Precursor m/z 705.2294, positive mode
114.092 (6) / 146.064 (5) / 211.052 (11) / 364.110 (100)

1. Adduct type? [2M+Na]+
2. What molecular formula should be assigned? C18H19N3O2S
3. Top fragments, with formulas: 146.064 C6H12NOS+; 114.092 C6H12NO+
4. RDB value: 11
5. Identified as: N,N-dimethyl-4-{[5-(naphthalen-1-yl)-1,3,4-oxadiazol-2-yl]sulfanyl}butanamide
6. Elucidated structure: CN(C)C(=O)CCCSc1nnc(-c2cccc3ccccc23)o1
7. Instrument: Bruker timsTOF Pro 2
8. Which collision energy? 20/40/60 eV combined
9. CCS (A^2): 246.4
